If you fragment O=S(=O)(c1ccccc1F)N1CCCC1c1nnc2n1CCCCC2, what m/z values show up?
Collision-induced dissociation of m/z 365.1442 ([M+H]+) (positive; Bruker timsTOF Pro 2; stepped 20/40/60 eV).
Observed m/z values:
≤ 5 %	75.0231 [C6H3+], 134.0719, 160.9885, 162.1031 [C9H12N3+], 163.0995, 164.1169 [C9H14N3+], 178.1282, 190.1343 [C11H16N3+], 230.0478
5–30 %	96.0561 [C4H6N3+], 111.0247, 123.0360
> 30 %	95.0295 [C6H4F+], 138.1033, 158.9918 [C6H4FO2S+], 228.0496 [C10H11FNO2S+], 365.1452 [C17H22FN4O2S+]
Ion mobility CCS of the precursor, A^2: 178.7
